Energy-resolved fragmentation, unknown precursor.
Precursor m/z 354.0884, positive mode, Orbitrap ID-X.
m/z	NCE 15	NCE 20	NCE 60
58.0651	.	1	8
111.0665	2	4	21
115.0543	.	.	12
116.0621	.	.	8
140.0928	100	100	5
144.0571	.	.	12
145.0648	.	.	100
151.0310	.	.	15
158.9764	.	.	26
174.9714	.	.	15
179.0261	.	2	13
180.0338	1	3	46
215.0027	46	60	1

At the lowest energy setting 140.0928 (C5H10N5+) is the base peak; at the highest, 145.0648 (C10H9O+) is.
Adduct: [M+H]+
Formula: C15H17Cl2N5O
Smiles: Clc1ccc2c(c1Cl)OCCCC2NCc1nnnn1C1CC1
